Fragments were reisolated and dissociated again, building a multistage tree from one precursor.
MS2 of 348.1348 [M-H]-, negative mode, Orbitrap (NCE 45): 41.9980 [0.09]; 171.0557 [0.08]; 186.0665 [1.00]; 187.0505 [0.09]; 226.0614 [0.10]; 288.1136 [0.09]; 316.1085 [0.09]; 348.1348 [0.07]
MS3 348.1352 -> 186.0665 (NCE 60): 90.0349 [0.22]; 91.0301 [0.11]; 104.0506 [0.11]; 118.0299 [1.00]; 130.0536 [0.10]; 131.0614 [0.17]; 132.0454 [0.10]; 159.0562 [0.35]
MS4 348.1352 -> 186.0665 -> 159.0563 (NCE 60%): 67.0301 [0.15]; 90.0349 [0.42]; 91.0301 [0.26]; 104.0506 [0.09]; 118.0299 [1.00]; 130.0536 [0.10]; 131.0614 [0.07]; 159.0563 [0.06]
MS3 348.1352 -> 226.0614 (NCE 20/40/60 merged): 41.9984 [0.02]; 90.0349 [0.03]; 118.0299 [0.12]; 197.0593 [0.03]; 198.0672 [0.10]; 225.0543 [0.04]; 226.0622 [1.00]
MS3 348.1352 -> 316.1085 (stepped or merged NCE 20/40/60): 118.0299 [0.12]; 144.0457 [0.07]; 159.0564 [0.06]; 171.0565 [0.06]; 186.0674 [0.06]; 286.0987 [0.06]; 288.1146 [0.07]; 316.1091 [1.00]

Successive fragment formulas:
C20H18N3O3- -(C10H10O2)-> C10H8N3O- -(CHN)-> C9H7N2O-
C20H18N3O3- -(C8H10O)-> C12H8N3O2-
C20H18N3O3- -(CH4O)-> C19H14N3O2-
What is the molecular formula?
C20H19N3O3
Please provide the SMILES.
c1(-c2ncc(NC(=O)CCc3ccccc3OC)cn2)cccc(O)c1
